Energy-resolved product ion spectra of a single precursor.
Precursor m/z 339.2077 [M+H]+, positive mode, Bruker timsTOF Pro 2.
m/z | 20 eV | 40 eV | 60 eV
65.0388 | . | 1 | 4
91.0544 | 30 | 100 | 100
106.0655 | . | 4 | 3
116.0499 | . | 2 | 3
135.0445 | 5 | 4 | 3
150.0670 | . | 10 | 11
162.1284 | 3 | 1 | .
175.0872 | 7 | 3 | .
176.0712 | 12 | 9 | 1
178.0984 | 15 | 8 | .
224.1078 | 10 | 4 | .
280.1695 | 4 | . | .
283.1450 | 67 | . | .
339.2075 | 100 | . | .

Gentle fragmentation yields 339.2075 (C21H27N2O2+) as the main ion, while stronger fragmentation makes 91.0544 (C7H7+) the main ion.
Q: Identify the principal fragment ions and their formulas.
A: 283.1450 C17H19N2O2+, 176.0712 C10H10NO2+, 91.0544 C7H7+
Q: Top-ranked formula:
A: C21H26N2O2
Q: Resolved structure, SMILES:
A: CCC(C)N(Cc1ccccc1)C(=O)c1ccc(CNC(C)=O)cc1
